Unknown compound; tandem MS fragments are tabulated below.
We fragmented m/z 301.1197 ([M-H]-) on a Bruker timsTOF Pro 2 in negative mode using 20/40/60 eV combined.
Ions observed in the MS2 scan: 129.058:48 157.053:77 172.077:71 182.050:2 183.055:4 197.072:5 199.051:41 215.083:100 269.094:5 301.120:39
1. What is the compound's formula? C16H18N2O4
2. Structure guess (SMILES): C(=O)(CCNC(=O)c1c[nH]cc1-c1cccc(OC)c1)OC
